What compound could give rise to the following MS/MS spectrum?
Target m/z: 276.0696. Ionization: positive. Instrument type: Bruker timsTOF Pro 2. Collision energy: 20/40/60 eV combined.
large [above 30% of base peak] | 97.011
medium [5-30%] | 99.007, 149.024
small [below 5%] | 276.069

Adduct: [M+H]+
Neutral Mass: 275.0616
Precursor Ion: C14H14NO3S+
Fragments: 149.024 C8H5O3+; 97.011 C5H5S+
Formula: C14H13NO3S
Rdbe: 9
Groups: carboxylic acid; amide; benzene ring; thiophene
Smiles: c1cc(C(=O)N(C)Cc2ccsc2)ccc1C(=O)O
